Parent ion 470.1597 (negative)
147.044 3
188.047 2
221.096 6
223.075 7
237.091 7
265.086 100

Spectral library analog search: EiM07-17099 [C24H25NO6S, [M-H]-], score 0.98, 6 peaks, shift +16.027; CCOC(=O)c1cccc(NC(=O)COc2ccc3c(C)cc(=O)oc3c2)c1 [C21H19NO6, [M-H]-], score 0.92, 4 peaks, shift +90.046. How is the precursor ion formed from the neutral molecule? [M-H]-. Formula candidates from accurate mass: C20H26F5NO6 (-2.2 ppm), C28H25NO6 (-2.6 ppm), C17H31Cl2N5O6 (+3.9 ppm), C18H28F3N3O6S (+4.0 ppm), C16H30F5N3O3S2 (+4.5 ppm); 127 CHNOPSFCl formulas within 5 ppm. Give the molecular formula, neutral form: C28H25NO6. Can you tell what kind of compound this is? Carboxylic acids and derivatives / Amino acids, peptides, and analogues. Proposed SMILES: Cc1c(Cc2ccccc2)c(=O)oc2cc(OCC(=O)NC(Cc3ccccc3)C(=O)O)ccc12. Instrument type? Orbitrap ID-X. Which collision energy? NCE 60%.
